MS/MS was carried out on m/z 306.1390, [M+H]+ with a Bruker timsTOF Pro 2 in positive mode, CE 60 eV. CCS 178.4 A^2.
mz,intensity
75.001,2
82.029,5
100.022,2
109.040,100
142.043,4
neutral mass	305.1310
candidate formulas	C14H19N5OS (+2.3 ppm), C11H17F2N5O3 (+5.8 ppm), C14H16FN5O2 (+9.6 ppm); 27 CHNOPSFCl formulas within 10 ppm
formula	C14H19N5OS
fragments	142.043 C5H8N3S+; 109.040 C5H5N2O+
smiles	s1c(NC(=O)c2cnn(C(C)(C)C)c2C)nnc1C1CC1
